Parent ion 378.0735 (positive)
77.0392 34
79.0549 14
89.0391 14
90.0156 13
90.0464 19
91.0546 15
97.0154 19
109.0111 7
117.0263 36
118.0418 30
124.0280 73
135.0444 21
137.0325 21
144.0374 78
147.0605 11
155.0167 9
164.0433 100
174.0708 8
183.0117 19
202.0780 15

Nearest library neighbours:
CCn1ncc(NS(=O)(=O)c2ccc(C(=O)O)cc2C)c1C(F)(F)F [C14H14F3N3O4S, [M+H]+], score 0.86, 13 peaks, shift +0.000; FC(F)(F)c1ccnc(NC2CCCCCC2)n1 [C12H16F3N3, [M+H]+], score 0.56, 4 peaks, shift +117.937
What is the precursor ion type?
[M+H]+
Chemical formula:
C14H14F3N3O4S
Which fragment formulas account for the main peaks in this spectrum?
164.0433 C5H5F3N3+; 135.0444 C8H7O2+; 117.0263 C4H3F2N2+
Which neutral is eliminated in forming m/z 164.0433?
C9H10O4S
Write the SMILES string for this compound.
CCn1ncc(NS(=O)(=O)c2ccc(C(=O)O)c(C)c2)c1C(F)(F)F
Which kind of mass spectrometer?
Bruker timsTOF Pro 2
Which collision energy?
60 eV
Collision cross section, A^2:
184.0
